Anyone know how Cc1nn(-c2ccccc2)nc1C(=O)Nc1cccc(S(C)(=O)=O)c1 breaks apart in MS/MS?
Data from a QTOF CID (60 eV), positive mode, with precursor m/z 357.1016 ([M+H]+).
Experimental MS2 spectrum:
above 30% of base peak: 117.045 186.067 [C10H8N3O+] | 5-30%: 77.041 | below 5%: 90.033 [C6H4N+] 130.066
